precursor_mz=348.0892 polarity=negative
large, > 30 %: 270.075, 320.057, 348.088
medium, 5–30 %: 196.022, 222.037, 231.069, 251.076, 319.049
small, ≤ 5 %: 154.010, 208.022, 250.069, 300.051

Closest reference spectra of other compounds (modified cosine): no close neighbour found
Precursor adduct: [M-H]-
Which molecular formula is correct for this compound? C15H18F3NO3S
Peak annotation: 320.057 C13H13F3NO3S-; 319.049 C13H12F3NO3S-; 300.051 C13H12F2NO3S-; 270.075 C13H11F3NO2-; 250.069 C13H10F2NO2-; 222.037 C11H6F2NO2-; 196.022 C9H4F2NO2-
What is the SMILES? CCS(=O)C1CCCCC1NC(=O)c1cc(F)c(F)c(O)c1F
Instrument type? Bruker timsTOF Pro 2
Energy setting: 20 eV
CCS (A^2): 178.0
